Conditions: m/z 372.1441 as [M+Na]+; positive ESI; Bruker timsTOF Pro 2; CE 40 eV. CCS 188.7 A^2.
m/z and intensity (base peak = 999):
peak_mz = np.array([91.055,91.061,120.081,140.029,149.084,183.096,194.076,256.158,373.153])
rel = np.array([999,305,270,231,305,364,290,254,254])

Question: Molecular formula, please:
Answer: C19H19N5O2
Question: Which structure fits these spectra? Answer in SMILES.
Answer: O=C1NCCN1Cc1ccccc1NCc1nnc(-c2ccccc2)o1
